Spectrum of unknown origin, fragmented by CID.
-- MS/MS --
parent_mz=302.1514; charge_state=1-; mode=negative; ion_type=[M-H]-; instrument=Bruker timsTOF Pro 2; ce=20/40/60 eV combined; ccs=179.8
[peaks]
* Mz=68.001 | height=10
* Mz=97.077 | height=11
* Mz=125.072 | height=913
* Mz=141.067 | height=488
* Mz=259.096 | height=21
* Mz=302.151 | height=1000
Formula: C16H21N3O3
Smiles: CCCCC(=O)Nc1nonc1-c1ccc(OC(C)C)cc1
